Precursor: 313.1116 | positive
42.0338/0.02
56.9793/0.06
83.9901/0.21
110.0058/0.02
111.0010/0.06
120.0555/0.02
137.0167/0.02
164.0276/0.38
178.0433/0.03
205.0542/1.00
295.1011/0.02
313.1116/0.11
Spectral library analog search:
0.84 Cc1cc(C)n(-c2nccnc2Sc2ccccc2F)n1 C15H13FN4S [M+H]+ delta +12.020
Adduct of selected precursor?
[M+H]+
Which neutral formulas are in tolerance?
C16H16N4OS (-0.5 ppm), C11H19F2N2O4P (-2.3 ppm), C9H13FN10S (+4.4 ppm); 26 CHNOPSFCl formulas within 5 ppm
Neutral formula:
C16H16N4OS
Precursor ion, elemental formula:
C16H17N4OS+
Exercise: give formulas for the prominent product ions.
205.0542 C9H9N4S+; 111.0010 C4H3N2S+
Moieties:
methoxy, benzene ring, pyrazole
Propose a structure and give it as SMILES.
COc1ccc(Sc2nccnc2-n2nc(C)cc2C)cc1
Instrument:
Orbitrap ID-X, MSn scans merged into one pseudo-MS2
Collision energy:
NCE 20/30/40/60 merged
